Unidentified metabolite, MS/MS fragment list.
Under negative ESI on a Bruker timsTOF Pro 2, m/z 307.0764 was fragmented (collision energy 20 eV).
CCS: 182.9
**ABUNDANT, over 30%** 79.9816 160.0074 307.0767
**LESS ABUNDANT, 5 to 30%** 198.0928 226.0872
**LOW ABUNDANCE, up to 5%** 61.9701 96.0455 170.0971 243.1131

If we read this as [M-H]-, the neutral should be 307.0764 + 1.0073 = 308.0837 Da.
Got 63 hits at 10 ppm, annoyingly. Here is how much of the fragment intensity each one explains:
C13H14FN4O2P -0.5 ppm, 98%
C11H17FN2O5S -1.8 ppm, 100%
C14H16N2O4S +1.9 ppm, 100%
C9H17ClN6O2S +4.7 ppm, 100%
C8H17N6O3PS +5.3 ppm, 100%
Result: C14H16N2O4S (+1.9 ppm, RDBE 8). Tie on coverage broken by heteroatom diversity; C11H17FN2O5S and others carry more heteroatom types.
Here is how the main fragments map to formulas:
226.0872 C14H12NO2-, loss of H3NO2S
198.0928 C13H12NO-, loss of CH3NO3S
160.0074 C5H6NO3S-, loss of C9H9NO
79.9816 H2NO2S-, loss of C14H13NO2
Substructure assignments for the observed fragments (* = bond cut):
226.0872 *c1cc(C(=O)Nc2ccc(CC)cc2)oc1C
160.0074 *c1cc(S(N)(=O)=O)c(C)o1
79.9816 *S(N)(=O)=O
Spectrum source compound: CCc1ccc(NC(=O)c2cc(S(N)(=O)=O)c(C)o2)cc1, C14H16N2O4S.
